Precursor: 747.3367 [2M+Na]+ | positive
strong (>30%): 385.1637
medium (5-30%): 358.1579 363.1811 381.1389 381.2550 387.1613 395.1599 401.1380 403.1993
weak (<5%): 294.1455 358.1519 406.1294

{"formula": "C21H22N4O2", "smiles": "O=C(c1ccc(Oc2ccccc2)cc1)N1CCCC(Cn2ccnn2)C1", "name": "1-(4-phenoxybenzoyl)-3-[(1H-1,2,3-triazol-1-yl)methyl]piperidine", "instrument": "Bruker timsTOF Pro 2", "collision_energy": "stepped 20/40/60 eV", "ccs": "267.9"}
